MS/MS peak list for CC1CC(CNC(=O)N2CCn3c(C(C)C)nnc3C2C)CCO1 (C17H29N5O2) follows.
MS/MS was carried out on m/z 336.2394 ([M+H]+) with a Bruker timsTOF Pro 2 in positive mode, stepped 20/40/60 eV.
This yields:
strong (>30%): 336.240 [C17H30N5O2+] 181.146 [C9H17N4+] 138.103 [C7H12N3+]
medium (5-30%): 207.125 [C10H15N4O+] 151.076 123.079 [C8H11O+] 122.072 [C6H8N3+] 70.065 [C4H8N+]
CCS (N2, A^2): 185.4
